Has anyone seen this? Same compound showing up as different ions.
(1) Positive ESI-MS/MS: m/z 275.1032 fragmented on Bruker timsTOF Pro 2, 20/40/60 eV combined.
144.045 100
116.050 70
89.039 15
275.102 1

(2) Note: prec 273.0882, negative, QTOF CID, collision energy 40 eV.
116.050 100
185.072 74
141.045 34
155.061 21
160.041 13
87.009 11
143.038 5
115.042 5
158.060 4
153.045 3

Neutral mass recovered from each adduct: 274.0959 from 275.1032 as [M+H]+, 274.0955 from 273.0882 as [M-H]-.
Molecular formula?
C14H14N2O4
What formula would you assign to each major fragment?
from the [M-H]- precursor, 185.072 C11H9N2O-; 155.061 C10H7N2-; 141.045 C9H5N2-; 116.050 C8H6N-; 87.009 C3H3O3-
Connectivity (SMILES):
c1cc(C(=O)N2CCOC(C(=O)O)C2)c2[nH]ccc2c1
Name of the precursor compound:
4-(1H-indole-7-carbonyl)morpholine-2-carboxylic acid
